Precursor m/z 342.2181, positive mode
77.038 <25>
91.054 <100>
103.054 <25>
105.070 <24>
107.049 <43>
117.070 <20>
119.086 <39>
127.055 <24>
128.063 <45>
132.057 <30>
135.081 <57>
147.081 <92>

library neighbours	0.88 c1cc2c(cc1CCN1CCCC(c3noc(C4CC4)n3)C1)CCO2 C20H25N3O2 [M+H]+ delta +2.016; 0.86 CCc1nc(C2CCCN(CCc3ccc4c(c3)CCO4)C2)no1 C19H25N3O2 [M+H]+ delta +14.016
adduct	[M+H]+
neutral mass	341.2103
candidate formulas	C13H27N9S (-0.6 ppm), C11H29FN7O2P (+1.1 ppm), C20H27N3O2 (+1.5 ppm); 29 CHNOPSFCl formulas within 10 ppm
formula	C20H27N3O2
diagnostic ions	107.049 = hydroxybenzyl, 91.054 = benzyl/tropylium, 77.038 = phenyl
rdbe	9
smiles	CC(C)c1nc(C2CCCN(CCc3ccc4c(c3)CCO4)C2)no1
instrument	Bruker timsTOF Pro 2
collision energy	60 eV
ccs	189.0
